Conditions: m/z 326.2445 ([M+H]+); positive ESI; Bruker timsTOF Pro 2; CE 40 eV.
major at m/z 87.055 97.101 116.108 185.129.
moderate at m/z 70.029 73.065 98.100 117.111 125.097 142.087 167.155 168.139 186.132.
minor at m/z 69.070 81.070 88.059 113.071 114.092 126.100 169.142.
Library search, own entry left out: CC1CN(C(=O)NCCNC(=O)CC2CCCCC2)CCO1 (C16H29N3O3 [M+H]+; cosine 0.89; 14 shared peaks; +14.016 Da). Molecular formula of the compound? C17H31N3O3. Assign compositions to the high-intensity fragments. 185.129 C9H17N2O2+; 125.097 C8H13O+; 116.108 C6H14NO+; 97.101 C7H13+; 87.055 C3H7N2O+. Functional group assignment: amide, urea, morpholine. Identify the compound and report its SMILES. CC1(C)CN(C(=O)NCCNC(=O)CC2CCCCC2)CCO1.
